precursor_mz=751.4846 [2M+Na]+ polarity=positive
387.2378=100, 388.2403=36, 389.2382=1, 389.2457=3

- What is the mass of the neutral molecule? 364.2474
- Which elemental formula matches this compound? C19H32N4O3
- Assign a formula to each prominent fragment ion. 387.2378 C19H32N4NaO3+
- MS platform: Bruker timsTOF Pro 2
- Energy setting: 40 eV
- Collision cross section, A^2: 283.7
